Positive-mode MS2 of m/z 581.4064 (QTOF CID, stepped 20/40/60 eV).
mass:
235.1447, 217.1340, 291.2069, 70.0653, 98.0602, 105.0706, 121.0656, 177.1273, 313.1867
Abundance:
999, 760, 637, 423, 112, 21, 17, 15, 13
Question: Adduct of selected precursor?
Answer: [2M+H]+
Question: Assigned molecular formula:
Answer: C17H26N2O2
Question: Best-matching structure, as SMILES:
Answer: CC(C)(C)OCc1cccc(CNC(=O)N2CCCC2)c1
